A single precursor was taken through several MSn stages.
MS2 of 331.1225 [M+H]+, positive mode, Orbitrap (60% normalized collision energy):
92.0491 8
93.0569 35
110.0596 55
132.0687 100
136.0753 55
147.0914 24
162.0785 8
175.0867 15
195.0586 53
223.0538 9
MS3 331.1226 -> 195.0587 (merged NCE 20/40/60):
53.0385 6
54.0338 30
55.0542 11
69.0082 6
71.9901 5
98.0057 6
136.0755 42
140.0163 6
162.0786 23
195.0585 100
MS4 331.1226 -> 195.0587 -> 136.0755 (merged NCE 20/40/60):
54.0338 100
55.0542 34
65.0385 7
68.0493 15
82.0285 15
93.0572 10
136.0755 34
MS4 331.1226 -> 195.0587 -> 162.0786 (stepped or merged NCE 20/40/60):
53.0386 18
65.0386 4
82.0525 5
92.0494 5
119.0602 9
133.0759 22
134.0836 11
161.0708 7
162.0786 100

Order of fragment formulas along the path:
C16H19N4O2S+ -(C7H8N2O)-> C9H11N2OS+ -(CHNS)-> C8H10NO+
C16H19N4O2S+ -(C7H8N2O)-> C9H11N2OS+ -(HS)-> C9H10N2O+
FORMULA	C16H18N4O2S
SMILES	Cc1nc2n(c(=O)c1C)C(CC(=O)NCc1ccccn1)CS2
